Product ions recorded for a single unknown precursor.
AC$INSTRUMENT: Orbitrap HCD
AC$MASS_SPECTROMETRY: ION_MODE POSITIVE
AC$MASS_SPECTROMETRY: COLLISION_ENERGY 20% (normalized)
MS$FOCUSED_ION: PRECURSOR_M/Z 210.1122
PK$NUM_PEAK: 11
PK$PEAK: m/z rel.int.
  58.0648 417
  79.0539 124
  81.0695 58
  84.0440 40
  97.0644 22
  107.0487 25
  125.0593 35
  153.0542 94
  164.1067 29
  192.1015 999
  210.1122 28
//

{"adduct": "[M+H]+", "precursor_ion": "C11H16NO3+", "neutral_losses": "H2O (water) to 192.1015", "formula": "C11H15NO3", "rdbe": "5", "groups": "carboxylic acid; amide", "smiles": "O=C(O)C1CC=CCC1C(=O)NC1CC1"}
